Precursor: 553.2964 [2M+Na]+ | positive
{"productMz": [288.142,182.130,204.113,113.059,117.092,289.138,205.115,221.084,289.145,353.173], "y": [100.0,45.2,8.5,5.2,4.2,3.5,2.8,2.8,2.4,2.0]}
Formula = C12H19N5O2
Groups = tertiary amine; urea; piperidine
Smiles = Cc1noc(CN2CCCC(N3CCNC3=O)C2)n1
Instrument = Bruker timsTOF Pro 2
Collision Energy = 20/40/60 eV combined
